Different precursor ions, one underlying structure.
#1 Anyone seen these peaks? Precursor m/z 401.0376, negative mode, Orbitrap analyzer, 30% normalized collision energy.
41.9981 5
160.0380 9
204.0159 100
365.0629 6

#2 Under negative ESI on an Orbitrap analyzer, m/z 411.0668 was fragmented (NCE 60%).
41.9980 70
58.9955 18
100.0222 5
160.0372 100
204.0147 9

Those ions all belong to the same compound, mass 366.0682 from 401.0376 as [M+Cl]-; 366.0686 from 411.0668 as [M+HCOO]-.
- Elemental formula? C14H17F3N2O2S2
- Annotate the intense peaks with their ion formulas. from the [M+Cl]- precursor, 204.0159 C7H10NO2S2-; 160.0380 C7H5F3N-; 41.9981 CNO-
- Please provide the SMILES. O=C(NCC1(O)CSCCSC1)Nc1ccc(C(F)(F)F)cc1
